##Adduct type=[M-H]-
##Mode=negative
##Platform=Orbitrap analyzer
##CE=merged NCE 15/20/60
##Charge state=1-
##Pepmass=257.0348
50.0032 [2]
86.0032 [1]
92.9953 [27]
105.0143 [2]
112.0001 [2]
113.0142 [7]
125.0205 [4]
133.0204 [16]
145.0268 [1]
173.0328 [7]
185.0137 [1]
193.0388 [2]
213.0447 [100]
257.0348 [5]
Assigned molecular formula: C8H7F5N2O2. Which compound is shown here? 5-(difluoromethyl)-1-ethyl-3-(trifluoromethyl)-1H-pyrazole-4-carboxylic acid. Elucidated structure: CCn1nc(C(F)(F)F)c(C(=O)O)c1C(F)F.
